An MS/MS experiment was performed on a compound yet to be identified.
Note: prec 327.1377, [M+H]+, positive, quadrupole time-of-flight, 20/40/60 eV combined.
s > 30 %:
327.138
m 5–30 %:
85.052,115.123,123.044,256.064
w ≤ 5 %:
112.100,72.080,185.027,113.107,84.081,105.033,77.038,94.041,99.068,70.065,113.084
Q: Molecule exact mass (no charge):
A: 326.1300
Q: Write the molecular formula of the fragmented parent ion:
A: C15H23N2O4S+
Q: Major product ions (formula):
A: 256.064 C11H14NO4S+, 185.027 C8H9O3S+, 123.044 C7H7O2+, 115.123 C6H15N2+, 113.107 C6H13N2+, 112.100 C6H12N2+, 85.052 C4H7NO+, 72.080 C4H10N+
Q: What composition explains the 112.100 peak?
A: C6H12N2+
Q: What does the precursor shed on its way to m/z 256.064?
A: C4H9N
Q: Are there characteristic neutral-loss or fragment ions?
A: 77.038 = phenyl
Q: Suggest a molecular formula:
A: C15H22N2O4S
Q: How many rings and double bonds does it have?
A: 6
Q: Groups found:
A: amide, tertiary amine, benzene ring, piperazine
Q: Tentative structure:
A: O=S(C)(=O)c1cccc(OCC(=O)N2CCN(C)CC2C)c1
Q: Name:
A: 1-(2,4-dimethylpiperazin-1-yl)-2-(3-methanesulfonylphenoxy)ethan-1-one
